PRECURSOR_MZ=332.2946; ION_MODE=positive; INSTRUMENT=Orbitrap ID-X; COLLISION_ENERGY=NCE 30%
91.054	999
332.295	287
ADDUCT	[M+H]+
NEUTRAL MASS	331.2875
FORMULA	C22H37NO
NP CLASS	Fatty acids > Fatty amides
SMILES	CCCCCCCCCCCCCCC(=O)NCc1ccccc1
NAME	N-Benzylpentadecanamide
REPORTED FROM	Lepidium meyenii
